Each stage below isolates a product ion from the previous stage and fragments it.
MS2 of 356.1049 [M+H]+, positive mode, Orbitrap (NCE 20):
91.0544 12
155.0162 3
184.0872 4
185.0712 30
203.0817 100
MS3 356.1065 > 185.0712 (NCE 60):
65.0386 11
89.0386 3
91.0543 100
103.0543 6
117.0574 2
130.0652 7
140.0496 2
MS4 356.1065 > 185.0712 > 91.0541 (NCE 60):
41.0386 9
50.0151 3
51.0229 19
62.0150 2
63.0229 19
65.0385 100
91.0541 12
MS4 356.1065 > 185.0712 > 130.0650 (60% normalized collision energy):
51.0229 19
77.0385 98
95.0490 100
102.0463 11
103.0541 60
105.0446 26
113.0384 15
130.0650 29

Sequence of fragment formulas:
C18H18N3O3S+ -(C7H9NO2S)-> C11H9N2O+ -(C4H2N2O)-> C7H7+
C18H18N3O3S+ -(C7H9NO2S)-> C11H9N2O+ -(C2HNO)-> C9H8N+
1. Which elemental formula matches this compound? C18H17N3O3S
2. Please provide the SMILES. Cc1ccc(S(=O)(=O)NC(=O)c2ccn(Cc3ccccc3)n2)cc1
